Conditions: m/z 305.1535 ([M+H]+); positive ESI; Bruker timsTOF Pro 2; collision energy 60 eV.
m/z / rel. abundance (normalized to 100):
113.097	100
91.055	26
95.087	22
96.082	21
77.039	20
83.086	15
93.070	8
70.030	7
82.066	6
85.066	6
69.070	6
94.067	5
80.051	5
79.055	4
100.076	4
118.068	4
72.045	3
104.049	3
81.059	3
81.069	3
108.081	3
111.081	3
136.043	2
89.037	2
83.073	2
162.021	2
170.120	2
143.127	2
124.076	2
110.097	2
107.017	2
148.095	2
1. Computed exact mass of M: 304.1457
2. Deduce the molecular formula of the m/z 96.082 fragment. C6H10N+
3. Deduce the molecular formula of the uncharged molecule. C13H24N2O4S
4. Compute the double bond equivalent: 3
5. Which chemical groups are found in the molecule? urea
6. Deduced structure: CN(CCC1CCOCC1)C(=O)N1CCS(=O)(=O)CC1
